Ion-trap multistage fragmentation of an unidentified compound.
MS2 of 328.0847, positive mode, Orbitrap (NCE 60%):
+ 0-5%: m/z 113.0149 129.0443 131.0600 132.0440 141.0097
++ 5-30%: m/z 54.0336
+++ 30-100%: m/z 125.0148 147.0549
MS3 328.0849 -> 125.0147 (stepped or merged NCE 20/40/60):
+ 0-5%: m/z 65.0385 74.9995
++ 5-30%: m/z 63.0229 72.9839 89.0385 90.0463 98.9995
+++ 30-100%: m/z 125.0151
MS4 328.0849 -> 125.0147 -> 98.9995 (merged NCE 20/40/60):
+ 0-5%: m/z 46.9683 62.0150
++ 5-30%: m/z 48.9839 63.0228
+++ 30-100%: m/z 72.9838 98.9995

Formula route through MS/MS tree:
C17H15ClN3O2+ -(C10H9N3O2)-> C7H6Cl+ -(C2H2)-> C5H4Cl+
In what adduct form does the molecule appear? [M+H]+
What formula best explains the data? C17H14ClN3O2
Library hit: N-(4-chlorobenzyl)-2-(4-oxo-3(4H)-quinazolinyl)acetamide
Output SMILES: O=C(Cn1cnc2ccccc2c1=O)NCc1ccc(Cl)cc1
